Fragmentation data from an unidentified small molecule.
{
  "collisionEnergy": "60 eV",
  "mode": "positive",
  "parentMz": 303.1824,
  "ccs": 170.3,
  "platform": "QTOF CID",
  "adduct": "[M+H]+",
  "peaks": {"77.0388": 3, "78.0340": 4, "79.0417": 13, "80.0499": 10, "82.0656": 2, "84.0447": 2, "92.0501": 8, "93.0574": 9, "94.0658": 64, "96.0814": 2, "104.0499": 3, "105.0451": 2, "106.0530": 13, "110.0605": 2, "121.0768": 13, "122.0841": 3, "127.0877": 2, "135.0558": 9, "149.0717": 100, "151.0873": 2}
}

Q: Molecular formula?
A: C16H22N4O2
Q: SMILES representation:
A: CN(C)c1ccc(C(=O)N2CCCC3(CNC(=O)C3)C2)cn1
